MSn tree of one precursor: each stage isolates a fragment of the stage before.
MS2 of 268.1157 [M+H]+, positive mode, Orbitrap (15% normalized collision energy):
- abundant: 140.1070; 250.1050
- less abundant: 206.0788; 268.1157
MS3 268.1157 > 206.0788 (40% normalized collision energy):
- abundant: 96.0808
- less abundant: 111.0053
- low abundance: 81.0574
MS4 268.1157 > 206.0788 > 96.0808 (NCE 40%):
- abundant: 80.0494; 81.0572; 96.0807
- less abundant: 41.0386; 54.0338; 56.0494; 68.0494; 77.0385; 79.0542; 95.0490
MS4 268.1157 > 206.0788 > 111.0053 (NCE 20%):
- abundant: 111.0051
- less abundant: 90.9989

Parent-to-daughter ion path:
C11H17F3NO3+ -(C2H6O2)-> C9H11F3NO+ -(C3HF3O)-> C6H10N+
C11H17F3NO3+ -(C2H6O2)-> C9H11F3NO+ -(C6H9N)-> C3H2F3O+
formula	C11H16F3NO3
smiles	O=C(O)CCC1CCCN(C(=O)CC(F)(F)F)C1
